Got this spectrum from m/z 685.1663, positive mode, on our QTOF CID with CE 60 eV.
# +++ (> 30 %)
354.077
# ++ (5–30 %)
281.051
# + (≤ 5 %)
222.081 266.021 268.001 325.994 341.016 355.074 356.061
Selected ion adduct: [2M+Na]+. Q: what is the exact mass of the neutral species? 331.0878. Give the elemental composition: C17H17NO4S. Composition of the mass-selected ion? C34H34N2NaO8S2+. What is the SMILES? C(=O)(O)c1cccc(CCNC(=O)c2cc3c(s2)CCOC3)c1.
